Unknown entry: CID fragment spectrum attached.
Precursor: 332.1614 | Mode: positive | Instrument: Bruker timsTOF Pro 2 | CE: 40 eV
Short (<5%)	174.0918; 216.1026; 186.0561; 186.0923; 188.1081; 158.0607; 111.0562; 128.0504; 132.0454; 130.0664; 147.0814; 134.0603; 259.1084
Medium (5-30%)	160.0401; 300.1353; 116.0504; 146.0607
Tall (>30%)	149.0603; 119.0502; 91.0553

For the [M+H]+ case the neutral comes to 332.1614 - 1.0073 = 331.1541 Da.
Entry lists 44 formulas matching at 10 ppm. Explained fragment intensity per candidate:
C10H21N9O2S +0.7 ppm, 91%
C17H21N3O4 +2.8 ppm, 100%
C15H18FN7O -4.7 ppm, 95%
C17H22ClN5 -6.8 ppm, 94%
C10H18FN9O3 +7.4 ppm, 93%
With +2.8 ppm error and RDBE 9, C17H21N3O4 fits the fragments better than the alternatives.
Diagnostic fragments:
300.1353 C16H18N3O3+, loss of methanol (CH4O)
160.0401 C9H6NO2+, loss of C8H16N2O2
149.0603 C9H9O2+, loss of C8H13N3O2
119.0502 C8H7O+, loss of C9H15N3O3
91.0553 C7H7+, loss of C10H15N3O4; benzyl/tropylium
Taken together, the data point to COCc1ccccc1C(=O)N1CC(C)OC(c2nnc(C)o2)C1 (C17H21N3O4).
The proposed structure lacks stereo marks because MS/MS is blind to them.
